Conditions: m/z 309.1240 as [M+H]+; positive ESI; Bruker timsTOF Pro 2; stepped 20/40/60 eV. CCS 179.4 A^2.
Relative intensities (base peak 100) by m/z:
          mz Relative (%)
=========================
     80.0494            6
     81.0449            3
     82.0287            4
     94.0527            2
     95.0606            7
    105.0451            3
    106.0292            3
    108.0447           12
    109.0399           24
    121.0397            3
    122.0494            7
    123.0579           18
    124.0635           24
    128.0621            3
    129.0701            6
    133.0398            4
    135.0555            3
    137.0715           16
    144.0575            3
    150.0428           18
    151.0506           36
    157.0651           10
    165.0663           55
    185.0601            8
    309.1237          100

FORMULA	C18H16N2O3
PRECURSOR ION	C18H17N2O3+
FRAGMENTS	165.0663 C8H9N2O2+, 151.0506 C7H7N2O2+, 124.0635 C6H8N2O+
RDBE	12
SMILES	C(=O)(COc1ccc2ccccc2c1)Nc1ccc(OC)nc1
